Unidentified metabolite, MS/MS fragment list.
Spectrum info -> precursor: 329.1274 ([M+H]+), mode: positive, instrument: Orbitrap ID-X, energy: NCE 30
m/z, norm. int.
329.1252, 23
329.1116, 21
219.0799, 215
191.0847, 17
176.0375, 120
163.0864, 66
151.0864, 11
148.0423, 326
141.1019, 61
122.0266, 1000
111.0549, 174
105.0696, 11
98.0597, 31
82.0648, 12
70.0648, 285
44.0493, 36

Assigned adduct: [M+H]+. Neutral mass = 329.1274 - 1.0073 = 328.1201 Da.
Elemental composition C13H20N4O4S (-1.2 ppm, RDBE 6), picked from 30 formulas within 5 ppm.
Which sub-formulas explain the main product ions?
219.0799 C8H15N2O3S+, loss of C5H6N2O
176.0375 C6H10NO3S+, loss of C7H11N3O
163.0864 C9H11N2O+, loss of C4H10N2O3S
141.1019 C7H13N2O+, loss of C6H8N2O3S
122.0266 C3H8NO2S+, loss of C10H13N3O2
111.0549 C5H7N2O+, loss of C8H14N2O3S
98.0597 C5H8NO+, loss of C8H13N3O3S
70.0648 C4H8N+, loss of C9H13N3O4S; pyrrolinium (proline/pyrrolidine immonium)
44.0493 C2H6N+, loss of C11H15N3O4S
Fragment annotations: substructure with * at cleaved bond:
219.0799 *C1CCN(C(=O)CN(C)S(C)(=O)=O)C1
163.0864 *CCC(C*)Oc1ccc(C)nn1
141.1019 *C1CCN(C(=O)CN(*)C)C1
122.0266 *CN(C)S(C)(=O)=O
The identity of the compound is Cc1ccc(OC2CCN(C(=O)CN(C)S(C)(=O)=O)C2)nn1, formula C13H20N4O4S.
